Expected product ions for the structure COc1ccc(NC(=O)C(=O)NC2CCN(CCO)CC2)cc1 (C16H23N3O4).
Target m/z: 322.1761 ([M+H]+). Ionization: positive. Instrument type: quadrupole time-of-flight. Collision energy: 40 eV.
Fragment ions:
{"peaks": [[74.0602, 10, "C3H8NO+"], [82.0651, 2, "C5H8N+"], [84.0806, 19, "C5H10N+"], [100.0760, 16, "C5H10NO+"], [110.0965, 5, "C7H12N+"], [122.0601, 3, "C7H8NO+"], [126.0919, 8, "C7H12NO+"], [128.1074, 100, "C7H14NO+"], [153.1026, 9, "C8H13N2O+"], [171.1133, 41, "C8H15N2O2+"]]}
